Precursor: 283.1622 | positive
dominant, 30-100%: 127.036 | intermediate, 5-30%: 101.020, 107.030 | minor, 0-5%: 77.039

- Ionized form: [M+H]+
- So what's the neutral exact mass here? 282.1544
- Best-fit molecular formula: C15H20F2N2O
- Write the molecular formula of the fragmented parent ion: C15H21F2N2O+
- Annotated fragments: 127.036 C7H5F2+
- Please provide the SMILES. CNCC(=O)N(Cc1cc(F)ccc1F)C1CCCC1
- Instrument: Bruker timsTOF Pro 2
- CE: 60 eV
- CCS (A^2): 168.9
